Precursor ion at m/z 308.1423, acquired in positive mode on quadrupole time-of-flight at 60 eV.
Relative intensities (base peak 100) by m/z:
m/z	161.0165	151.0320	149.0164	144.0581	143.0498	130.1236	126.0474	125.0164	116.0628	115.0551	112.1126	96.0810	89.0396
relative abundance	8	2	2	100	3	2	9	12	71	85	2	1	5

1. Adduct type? [M+H]+
2. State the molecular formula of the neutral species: C17H22ClNO2
3. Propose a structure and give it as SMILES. O=C(C1CC1c1cccc(Cl)c1)N1CCC(CCO)CC1
